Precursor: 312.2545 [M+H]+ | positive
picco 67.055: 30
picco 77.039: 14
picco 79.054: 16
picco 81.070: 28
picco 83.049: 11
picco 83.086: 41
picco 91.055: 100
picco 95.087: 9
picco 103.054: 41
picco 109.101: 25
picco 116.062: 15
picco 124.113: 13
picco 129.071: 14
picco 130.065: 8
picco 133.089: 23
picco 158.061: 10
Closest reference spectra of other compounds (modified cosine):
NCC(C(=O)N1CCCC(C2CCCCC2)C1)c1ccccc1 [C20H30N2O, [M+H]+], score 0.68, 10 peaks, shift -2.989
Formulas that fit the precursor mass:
C18H33NO3 (+3.8 ppm), C13H31F2N5O (-7.9 ppm), C11H30FN7O2 (+8.7 ppm); 4 CHNOPSFCl formulas within 10 ppm
Anyone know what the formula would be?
C18H33NO3
Formula, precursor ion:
C18H34NO3+
Top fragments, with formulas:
91.055 C7H7+; 83.086 C6H11+; 67.055 C5H7+
Suggested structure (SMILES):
COCCC1CCCCN(C(=O)C(C)(C)C2CCOCC2)C1
MS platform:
Bruker timsTOF Pro 2
Energy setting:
60 eV
CCS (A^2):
175.1
